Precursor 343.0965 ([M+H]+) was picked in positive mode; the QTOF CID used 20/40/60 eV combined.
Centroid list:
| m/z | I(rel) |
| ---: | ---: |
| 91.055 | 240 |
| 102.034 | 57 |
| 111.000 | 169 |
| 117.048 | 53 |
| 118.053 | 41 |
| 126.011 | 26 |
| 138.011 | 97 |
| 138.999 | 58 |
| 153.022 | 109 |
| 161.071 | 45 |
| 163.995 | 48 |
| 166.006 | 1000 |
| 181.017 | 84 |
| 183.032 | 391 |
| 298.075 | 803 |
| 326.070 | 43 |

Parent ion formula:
C17H16ClN4O2+
List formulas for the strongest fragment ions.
298.075 C16H13ClN3O+, 183.032 C8H8ClN2O+, 166.006 C8H5ClNO+, 111.000 C6H4Cl+, 91.055 C7H7+
List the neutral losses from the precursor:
CH3NO (formamide (or NH3 + CO)) to 298.075
Marker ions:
91.055 = benzyl/tropylium
What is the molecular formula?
C17H15ClN4O2
What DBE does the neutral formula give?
12
Name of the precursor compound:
2-{[(5-benzyl-1,3,4-oxadiazol-2-yl)methyl]amino}-5-chlorobenzamide
What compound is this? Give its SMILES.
NC(=O)c1cc(Cl)ccc1NCc1nnc(Cc2ccccc2)o1
